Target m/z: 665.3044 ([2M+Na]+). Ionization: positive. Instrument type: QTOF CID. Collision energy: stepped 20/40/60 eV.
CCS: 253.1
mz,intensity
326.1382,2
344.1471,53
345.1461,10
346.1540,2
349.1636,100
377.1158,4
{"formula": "C17H23NO5", "precursor_ion": "C34H46N2NaO10+", "fragments": "344.1471 C17H23NNaO5+", "smiles": "CC(C)Oc1ccccc1CC(=O)N1CCC(O)(C(=O)O)CC1"}
